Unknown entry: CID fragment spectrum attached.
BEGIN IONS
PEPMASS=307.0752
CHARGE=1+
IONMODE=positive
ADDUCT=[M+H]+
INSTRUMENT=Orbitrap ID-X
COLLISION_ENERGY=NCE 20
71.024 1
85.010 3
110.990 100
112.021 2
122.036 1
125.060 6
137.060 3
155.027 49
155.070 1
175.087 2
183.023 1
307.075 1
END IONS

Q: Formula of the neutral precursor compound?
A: C14H14N2O4S
Q: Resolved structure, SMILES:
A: COc1ccccc1OCC(=O)NNC(=O)c1cccs1
